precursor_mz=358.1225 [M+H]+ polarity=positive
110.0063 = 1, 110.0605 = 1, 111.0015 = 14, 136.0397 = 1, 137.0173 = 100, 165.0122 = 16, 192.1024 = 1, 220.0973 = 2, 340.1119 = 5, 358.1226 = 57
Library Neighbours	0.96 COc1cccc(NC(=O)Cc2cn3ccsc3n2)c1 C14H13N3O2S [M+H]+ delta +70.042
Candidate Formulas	C18H19N3O3S (+1.4 ppm), C17H24ClNO3S (-3.7 ppm), C10H15F4N7O3 (-5.7 ppm), C14H21ClN5O2P (+8.6 ppm); 86 CHNOPSFCl formulas within 10 ppm
Formula	C18H19N3O3S
Smiles	c1c(NC(=O)Cc2cn3ccsc3n2)cccc1OCC1CCCO1
Name	2-{imidazo[2,1-b][1,3]thiazol-6-yl}-N-{3-[(oxolan-2-yl)methoxy]phenyl}acetamide
Instrument	Bruker timsTOF Pro 2
Collision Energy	stepped 20/40/60 eV
Ccs	185.8
